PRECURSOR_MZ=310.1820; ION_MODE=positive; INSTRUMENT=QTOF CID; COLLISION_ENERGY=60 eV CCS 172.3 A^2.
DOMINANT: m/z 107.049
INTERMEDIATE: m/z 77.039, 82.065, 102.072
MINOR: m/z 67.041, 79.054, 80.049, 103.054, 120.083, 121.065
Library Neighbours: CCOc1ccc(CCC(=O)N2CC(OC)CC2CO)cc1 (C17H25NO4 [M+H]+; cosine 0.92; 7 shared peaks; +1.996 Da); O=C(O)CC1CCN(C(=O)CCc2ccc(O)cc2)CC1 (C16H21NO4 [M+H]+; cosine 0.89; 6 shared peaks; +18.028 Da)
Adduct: [M+H]+
Formula: C17H24FNO3
Fragments: 107.049 C7H7O+; 102.072 C5H9FN+; 82.065 C5H8N+; 79.054 C6H7+; 77.039 C6H5+
Smiles: CCCOc1ccc(CCC(=O)N2CC(F)CC2CO)cc1
